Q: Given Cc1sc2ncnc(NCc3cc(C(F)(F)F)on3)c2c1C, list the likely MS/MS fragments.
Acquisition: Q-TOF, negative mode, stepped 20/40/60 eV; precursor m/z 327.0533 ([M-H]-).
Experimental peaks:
Tall: 136.0014 [C4HF3NO-]
Medium: 65.9997 [C3NO-] 287.0420 [C13H8FN4OS-] 327.0537 [C13H10F3N4OS-]
Short: 68.9964 [CF3-] 257.0499 [C12H9N4OS-]
